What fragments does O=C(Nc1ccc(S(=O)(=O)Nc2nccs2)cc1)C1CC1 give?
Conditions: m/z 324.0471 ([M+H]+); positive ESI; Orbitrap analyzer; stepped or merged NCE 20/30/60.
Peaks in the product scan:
#mass/charge,Relative
65.0384,22
69.0333,38
92.0493,17
93.0333,7
100.0088,8
101.0166,10
108.0442,21
117.0571,17
131.0728,4
132.0807,6
156.0112,28
160.0756,28
176.0705,8
188.0818,5
224.0376,87
324.0468,100
